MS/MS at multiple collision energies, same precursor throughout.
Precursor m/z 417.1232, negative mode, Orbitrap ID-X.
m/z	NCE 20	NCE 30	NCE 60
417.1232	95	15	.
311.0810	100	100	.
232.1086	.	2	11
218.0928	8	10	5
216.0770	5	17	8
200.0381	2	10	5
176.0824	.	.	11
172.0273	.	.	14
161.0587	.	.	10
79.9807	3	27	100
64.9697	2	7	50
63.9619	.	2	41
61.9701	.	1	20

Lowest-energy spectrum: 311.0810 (C12H15N4O4S-) on top. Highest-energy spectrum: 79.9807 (H2NO2S-) on top.
- Which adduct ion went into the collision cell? [M-H]-
- Annotate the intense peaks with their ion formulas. 311.0810 C12H15N4O4S-; 218.0928 C11H12N3O2-; 216.0770 C11H10N3O2-; 176.0824 C9H10N3O-; 79.9807 H2NO2S-; 64.9697 HO2S-; 63.9619 O2S-; 61.9701 NOS-
- Based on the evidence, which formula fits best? C19H22N4O5S
- Proposed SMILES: COc1ccccc1CNS(=O)(=O)c1cc(-c2[nH]ncc2C(=O)N(C)C)oc1C
- Identified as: 5-(4-{[(2-METHOXYPHENYL)METHYL]SULFAMOYL}-5-METHYLFURAN-2-YL)-N,N-DIMETHYL-1H-PYRAZOLE-4-CARBOXAMIDE
